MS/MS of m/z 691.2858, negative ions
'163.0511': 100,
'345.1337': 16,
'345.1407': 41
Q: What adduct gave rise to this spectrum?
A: [2M-H]-
Q: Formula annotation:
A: C17H22N4O2S
Q: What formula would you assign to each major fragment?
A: 163.0511 C8H7N2O2-
Q: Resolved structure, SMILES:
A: n1c(C)[nH]c(=O)c(CC(=O)N2CCN(Cc3ccsc3)CC2)c1C
Q: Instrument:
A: Bruker timsTOF Pro 2
Q: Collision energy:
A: 60 eV
Q: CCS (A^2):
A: 250.5
